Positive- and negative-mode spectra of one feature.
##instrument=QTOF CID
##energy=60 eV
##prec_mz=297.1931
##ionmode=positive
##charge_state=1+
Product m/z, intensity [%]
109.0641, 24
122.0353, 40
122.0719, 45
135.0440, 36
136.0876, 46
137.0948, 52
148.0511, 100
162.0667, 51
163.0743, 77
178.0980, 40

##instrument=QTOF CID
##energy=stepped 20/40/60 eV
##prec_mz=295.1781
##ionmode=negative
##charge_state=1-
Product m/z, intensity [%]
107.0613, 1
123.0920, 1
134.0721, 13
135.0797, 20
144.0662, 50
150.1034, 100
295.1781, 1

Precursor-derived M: 296.1858 from 297.1931 as [M+H]+; 296.1854 from 295.1781 as [M-H]-.
Best-fit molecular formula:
C14H24N4O3
Peak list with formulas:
from the [M-H]- precursor, 150.1034 C8H12N3-; 144.0662 C6H10NO3-; 134.0721 C7H8N3-
Elucidated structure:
COCCC(CO)NC(=O)Nc1cnc(C(C)(C)C)nc1
